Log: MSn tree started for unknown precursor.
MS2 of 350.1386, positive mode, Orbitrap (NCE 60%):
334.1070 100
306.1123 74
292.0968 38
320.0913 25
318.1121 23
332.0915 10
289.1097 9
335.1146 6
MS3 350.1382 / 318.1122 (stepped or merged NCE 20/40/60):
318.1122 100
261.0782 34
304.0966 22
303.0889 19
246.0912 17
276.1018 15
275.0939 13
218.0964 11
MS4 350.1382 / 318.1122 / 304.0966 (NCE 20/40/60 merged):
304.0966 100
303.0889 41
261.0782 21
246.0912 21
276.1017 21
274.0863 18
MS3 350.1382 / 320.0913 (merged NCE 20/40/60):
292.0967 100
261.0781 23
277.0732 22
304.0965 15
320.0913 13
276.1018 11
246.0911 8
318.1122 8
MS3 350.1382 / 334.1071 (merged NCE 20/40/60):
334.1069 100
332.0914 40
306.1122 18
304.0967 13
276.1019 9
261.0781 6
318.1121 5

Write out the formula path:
C21H20NO4+, minus CH4O gives C20H16NO3+, minus CH2 gives C19H14NO3+
C21H20NO4+, minus C2H6 gives C19H14NO4+
C21H20NO4+, minus CH4 gives C20H16NO4+
Adduct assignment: [M]+. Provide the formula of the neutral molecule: C21H20NO4+. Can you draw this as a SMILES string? COc1ccc2c(C)c3[n+](cc2c1OC)CCc1cc2c(cc1-3)OCO2. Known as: 13-Methylberberine. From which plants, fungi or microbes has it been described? Corydalis solida.
